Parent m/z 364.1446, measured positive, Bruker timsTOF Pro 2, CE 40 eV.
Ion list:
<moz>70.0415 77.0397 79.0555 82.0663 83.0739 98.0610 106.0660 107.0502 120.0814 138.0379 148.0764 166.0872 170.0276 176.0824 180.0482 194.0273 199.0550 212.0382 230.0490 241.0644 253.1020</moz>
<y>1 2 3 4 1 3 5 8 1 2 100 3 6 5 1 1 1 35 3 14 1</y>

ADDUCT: [M+H]+
FORMULA: C16H21N5O3S
SMILES: CC(=O)Nc1cc(S(=O)(=O)N2CCC(n3cncn3)CC2)ccc1C
